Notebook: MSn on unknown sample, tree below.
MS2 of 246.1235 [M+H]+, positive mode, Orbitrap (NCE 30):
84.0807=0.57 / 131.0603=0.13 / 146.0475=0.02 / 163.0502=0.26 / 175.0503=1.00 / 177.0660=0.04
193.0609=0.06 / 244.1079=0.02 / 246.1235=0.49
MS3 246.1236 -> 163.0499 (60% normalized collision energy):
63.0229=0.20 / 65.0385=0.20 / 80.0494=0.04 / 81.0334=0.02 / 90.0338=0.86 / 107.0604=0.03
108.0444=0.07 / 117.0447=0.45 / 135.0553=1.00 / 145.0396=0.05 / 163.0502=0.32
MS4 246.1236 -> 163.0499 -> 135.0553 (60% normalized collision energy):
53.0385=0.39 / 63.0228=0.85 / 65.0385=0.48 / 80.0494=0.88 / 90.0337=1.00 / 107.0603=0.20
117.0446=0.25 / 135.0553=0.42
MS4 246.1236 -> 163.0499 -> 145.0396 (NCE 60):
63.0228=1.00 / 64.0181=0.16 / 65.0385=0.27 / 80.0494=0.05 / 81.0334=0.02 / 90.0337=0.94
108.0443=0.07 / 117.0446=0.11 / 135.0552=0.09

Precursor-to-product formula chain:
C13H16N3O2+ -(C5H9N)-> C8H7N2O2+ -(CO)-> C7H7N2O+
C13H16N3O2+ -(C5H9N)-> C8H7N2O2+ -(H2O)-> C8H5N2O+
Formula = C13H15N3O2
Smiles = c12nc(CN3CCCC3)cn1cccc2C(=O)O
Name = 2-(pyrrolidin-1-ylmethyl)imidazo[1,2-a]pyridine-8-carboxylic acid
